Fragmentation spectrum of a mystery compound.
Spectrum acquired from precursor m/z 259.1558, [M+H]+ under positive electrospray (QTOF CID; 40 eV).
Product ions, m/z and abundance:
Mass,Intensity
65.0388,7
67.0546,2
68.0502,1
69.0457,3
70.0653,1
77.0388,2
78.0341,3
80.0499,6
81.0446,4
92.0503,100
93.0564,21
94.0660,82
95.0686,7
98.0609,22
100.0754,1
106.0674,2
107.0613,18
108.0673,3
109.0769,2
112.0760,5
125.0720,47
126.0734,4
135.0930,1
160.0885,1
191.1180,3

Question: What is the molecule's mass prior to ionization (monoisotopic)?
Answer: 258.1481
Question: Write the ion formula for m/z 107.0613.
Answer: C6H7N2+
Question: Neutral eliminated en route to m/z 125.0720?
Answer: C8H10N2
Question: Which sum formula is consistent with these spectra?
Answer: C14H18N4O
Question: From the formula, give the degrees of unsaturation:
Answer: 8
Question: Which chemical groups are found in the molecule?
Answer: tertiary amine, pyridine, morpholine, pyrazole
Question: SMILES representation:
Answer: c1cncc(CN2CCOC(Cn3cccn3)C2)c1
